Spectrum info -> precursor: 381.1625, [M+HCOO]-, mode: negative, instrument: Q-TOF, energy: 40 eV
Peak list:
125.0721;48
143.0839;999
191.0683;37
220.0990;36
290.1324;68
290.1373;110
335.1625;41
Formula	C15H23F3N2O3
Name	3-hydroxy-1-{2-[4-(trifluoromethyl)cyclohexyl]acetyl}piperidine-3-carboxamide
Smiles	N1(C(=O)CC2CCC(C(F)(F)F)CC2)CCCC(O)(C(N)=O)C1
